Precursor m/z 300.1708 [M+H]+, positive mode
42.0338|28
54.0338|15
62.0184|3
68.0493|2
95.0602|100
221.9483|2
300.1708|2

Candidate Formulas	C8H23FN7O2P (+0.1 ppm), C9H23ClFN7O (-0.5 ppm), C17H21N3O2 (+0.5 ppm), C10H21N9S (-1.8 ppm), C14H25ClF3N (+2.5 ppm); 11 CHNOPSFCl formulas within 5 ppm
Formula	C17H21N3O2
Precursor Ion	C17H22N3O2+
Fragments	95.0602 C5H7N2+, 54.0338 C3H4N+, 42.0338 C2H4N+
Smiles	c12ccc(C(=O)O)cc1C(CNCc1cnn(C)c1)CCC2
Name	8-({[(1-methyl-1H-pyrazol-4-yl)methyl]amino}methyl)-5,6,7,8-tetrahydronaphthalene-2-carboxylic acid
Instrument	Orbitrap ID-X, MSn scans merged into one pseudo-MS2
Collision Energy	merged NCE 15/20/40/60
